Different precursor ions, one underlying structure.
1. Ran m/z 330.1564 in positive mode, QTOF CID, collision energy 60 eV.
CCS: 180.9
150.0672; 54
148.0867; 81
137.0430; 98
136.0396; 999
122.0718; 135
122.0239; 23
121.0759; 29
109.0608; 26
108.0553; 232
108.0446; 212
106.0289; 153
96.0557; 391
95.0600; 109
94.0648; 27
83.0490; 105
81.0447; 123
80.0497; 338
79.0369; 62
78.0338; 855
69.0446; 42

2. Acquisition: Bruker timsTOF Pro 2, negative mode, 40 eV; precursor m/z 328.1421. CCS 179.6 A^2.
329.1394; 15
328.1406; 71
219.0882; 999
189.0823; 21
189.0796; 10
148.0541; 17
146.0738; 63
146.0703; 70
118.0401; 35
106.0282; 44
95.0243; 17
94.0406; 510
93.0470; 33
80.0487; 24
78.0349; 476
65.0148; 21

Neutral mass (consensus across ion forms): 329.1491 from 330.1564 as [M+H]+, 329.1494 from 328.1421 as [M-H]-
{"formula": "C16H19N5O3", "fragments": "from the [M-H]- precursor, 219.0882 C10H11N4O2-; 146.0738 C8H8N3-; 106.0282 C6H4NO-; 94.0406 C4H4N3-; 78.0349 C5H4N-", "smiles": "COc1ncccc1C(=O)NC1CCOCC1Nc1ccncn1", "name": "2-methoxy-N-[(3S,4S)-3-[(pyrimidin-4-yl)amino]oxan-4-yl]pyridine-3-carboxamide"}
